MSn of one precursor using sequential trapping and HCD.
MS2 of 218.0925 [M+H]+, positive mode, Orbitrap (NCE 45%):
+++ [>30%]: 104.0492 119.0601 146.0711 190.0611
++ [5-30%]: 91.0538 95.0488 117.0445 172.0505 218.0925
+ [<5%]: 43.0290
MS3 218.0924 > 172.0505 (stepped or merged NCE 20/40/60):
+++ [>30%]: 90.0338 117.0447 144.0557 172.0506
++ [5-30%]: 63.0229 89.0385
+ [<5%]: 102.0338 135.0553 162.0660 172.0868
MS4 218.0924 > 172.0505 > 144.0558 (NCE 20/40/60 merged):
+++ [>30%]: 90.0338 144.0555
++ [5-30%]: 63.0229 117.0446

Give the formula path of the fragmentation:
C11H12N3O2+ -(C2H6O)-> C9H6N3O+ -(CO)-> C8H6N3+
1. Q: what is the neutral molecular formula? C11H11N3O2
2. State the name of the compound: 4-(4-ethyl-4H-1,2,4-triazol-3-yl)benzoic acid
3. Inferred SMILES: CCn1cnnc1-c1ccc(C(=O)O)cc1
